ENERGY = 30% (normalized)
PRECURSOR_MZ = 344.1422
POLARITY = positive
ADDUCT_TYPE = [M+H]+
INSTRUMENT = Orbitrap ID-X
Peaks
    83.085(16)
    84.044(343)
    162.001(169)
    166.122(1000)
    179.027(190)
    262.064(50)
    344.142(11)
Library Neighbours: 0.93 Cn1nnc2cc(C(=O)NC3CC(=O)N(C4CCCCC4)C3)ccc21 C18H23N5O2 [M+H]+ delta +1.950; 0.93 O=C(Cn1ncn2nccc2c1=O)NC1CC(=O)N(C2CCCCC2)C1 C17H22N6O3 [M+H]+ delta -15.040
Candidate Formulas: C18H21N3O2S (-1.5 ppm), C13H24F2NO5P (-3.2 ppm), C11H21N9S2 (-3.5 ppm), C12H26ClN3O4S (+4.9 ppm); 30 CHNOPSFCl formulas within 5 ppm
Formula: C18H21N3O2S
Smiles: O=C(NC1CC(=O)N(C2CCCCC2)C1)c1cnc2ccsc2c1
